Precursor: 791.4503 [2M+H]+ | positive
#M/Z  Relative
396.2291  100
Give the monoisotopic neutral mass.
395.2209
Molecular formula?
C23H29N3O3
Determine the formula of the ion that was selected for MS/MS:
C46H59N6O6+
List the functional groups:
urea; benzene ring; pyridine
SMILES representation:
O=C(NCc1ccc(Oc2ccccc2)nc1)NC1CCC2(CCOCC2)CC1
Compound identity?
1-{3-oxaspiro[5.5]undecan-9-yl}-3-[(6-phenoxypyridin-3-yl)methyl]urea
MS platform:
Bruker timsTOF Pro 2
Energy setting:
20/40/60 eV combined
CCS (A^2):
290.1
